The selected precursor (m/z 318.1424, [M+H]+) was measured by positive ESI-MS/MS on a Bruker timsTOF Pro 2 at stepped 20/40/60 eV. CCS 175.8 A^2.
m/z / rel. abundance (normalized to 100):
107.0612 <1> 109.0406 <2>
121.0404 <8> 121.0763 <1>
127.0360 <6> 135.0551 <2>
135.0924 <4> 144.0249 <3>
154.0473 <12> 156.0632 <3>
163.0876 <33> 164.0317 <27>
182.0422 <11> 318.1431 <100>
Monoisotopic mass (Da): 317.1340. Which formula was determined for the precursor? C17H18F2N3O+. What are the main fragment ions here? 182.0422 C9H6F2NO+; 164.0317 C9H4F2N+; 163.0876 C9H11N2O+; 154.0473 C8H6F2N+; 127.0360 C7H5F2+; 121.0404 C6H5N2O+. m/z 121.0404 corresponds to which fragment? C6H5N2O+. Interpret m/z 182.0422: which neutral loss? C8H12N2. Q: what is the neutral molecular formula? C17H17F2N3O. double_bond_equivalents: 10. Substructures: amide, benzene ring, pyrazole, aryl fluoride. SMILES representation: c1nn2c(c1C(=O)N1CCc3cc(F)c(F)cc31)CC(C)CC2.
